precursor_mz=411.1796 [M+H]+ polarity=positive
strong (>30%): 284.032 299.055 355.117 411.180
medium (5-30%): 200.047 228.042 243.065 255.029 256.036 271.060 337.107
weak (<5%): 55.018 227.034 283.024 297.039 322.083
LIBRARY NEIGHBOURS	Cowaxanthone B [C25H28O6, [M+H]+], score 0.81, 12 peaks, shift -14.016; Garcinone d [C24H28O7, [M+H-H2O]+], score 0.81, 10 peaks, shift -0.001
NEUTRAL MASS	410.1729
FORMULA	C24H26O6
PRECURSOR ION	C24H27O6+
GROUPS	phenol, methoxy, benzene ring, prenyl
SMILES	O(C)c1c(O)cc2oc3cc4c(c(O)c3c(=O)c2c1CC=C(C)C)CCC(C)(C)O4
NAME	3-isomangostin
MAIN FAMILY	Clusiaceae
INSTRUMENT	Orbitrap ID-X, MSn scans merged into one pseudo-MS2
COLLISION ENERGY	NCE 20/40/45/60 merged
